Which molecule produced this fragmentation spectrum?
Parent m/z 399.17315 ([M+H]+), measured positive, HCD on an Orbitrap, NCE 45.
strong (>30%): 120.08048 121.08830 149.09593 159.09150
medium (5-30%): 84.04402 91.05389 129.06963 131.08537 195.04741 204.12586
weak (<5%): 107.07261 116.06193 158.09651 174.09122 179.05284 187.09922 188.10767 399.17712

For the [M+H]+ case the neutral comes to 399.17315 - 1.0073 = 398.1659 Da.
Of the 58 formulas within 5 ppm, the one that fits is C22H26N2O3S (-1.4 ppm, RDBE 11).
Assigned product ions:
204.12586 C12H16N2O+, loss of C10H11O2S
195.04741 C10H11O2S+, loss of C12H16N2O
159.09150 C10H11N2+, loss of C12H16O3S
131.08537 C10H11+, loss of C12H16N2O3S
121.08830 C8H11N+, loss of C14H16NO3S
120.08048 C8H10N+, loss of C14H17NO3S
91.05389 C7H7+, loss of C15H20N2O3S; benzyl/tropylium
Q: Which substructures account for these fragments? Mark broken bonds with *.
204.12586 *NCC1CC(=O)N(c2ccc(C)cc2)C1
195.04741 *S(=O)(=O)c1ccc2c(c1)CCCC2
131.08537 *c1ccc2c(c1)CCCC2
121.08830 *CN(*)c1ccc(C)cc1
Spectrum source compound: C1CCc2ccc(S(=O)(=O)NCC3CC(=O)N(c4ccc(C)cc4)C3)cc2C1, C22H26N2O3S.
